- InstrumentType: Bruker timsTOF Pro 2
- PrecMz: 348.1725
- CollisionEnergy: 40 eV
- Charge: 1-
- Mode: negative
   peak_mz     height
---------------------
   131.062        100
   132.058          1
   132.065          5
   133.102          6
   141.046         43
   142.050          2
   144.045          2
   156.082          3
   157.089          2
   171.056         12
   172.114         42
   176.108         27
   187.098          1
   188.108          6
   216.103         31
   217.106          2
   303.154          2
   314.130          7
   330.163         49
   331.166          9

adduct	[M-H]-
formula	C21H23N3O2
smiles	CC(C)(C)c1ccc(C(=O)NCC(=O)Nc2ccccc2CC#N)cc1
